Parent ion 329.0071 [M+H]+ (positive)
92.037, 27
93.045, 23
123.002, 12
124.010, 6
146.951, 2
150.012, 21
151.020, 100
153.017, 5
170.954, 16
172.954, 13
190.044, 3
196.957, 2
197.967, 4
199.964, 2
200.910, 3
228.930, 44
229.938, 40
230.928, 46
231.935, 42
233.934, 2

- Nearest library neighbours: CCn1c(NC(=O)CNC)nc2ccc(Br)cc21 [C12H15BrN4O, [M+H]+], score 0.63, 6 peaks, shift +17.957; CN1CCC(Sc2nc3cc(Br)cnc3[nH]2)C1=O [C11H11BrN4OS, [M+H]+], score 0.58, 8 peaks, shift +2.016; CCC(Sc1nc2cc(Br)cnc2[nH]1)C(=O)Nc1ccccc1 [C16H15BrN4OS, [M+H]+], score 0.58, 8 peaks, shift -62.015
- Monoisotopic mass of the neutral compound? 327.9993
- Determine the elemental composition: C11H13BrN4OS
- Major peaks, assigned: 229.938 C6H5BrN3S+; 197.967 C6H5BrN3+; 150.012 C6H4N3S+
- Any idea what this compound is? 2-({6-bromo-3H-imidazo[4,5-b]pyridin-2-yl}sulfanyl)-3-methylbutanamide
- Structure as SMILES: CC(C)C(Sc1nc2cc(Br)cnc2[nH]1)C(N)=O
- Which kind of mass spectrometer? Bruker timsTOF Pro 2
- Which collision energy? 60 eV
- CCS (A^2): 165.5
